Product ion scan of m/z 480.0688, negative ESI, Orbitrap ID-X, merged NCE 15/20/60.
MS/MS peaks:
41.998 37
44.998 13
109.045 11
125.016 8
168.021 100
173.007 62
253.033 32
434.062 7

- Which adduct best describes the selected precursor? [M+HCOO]-
- Formula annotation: C21H19ClFNO4S
- Report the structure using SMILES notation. Cc1cc(S(=O)(=O)C(CNC(=O)Cc2ccc(Cl)cc2)c2ccco2)ccc1F
